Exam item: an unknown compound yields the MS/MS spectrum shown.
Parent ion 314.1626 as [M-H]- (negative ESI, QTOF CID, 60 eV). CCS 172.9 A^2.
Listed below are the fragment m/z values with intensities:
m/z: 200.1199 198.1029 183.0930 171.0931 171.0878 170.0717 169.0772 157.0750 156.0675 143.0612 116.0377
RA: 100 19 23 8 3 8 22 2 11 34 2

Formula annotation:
C16H21N5O2
What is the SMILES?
NC(=O)NCCC(=O)N1CCC(c2nc3ccccc3[nH]2)CC1
Identity:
{3-[4-(1H-1,3-benzodiazol-2-yl)piperidin-1-yl]-3-oxopropyl}urea
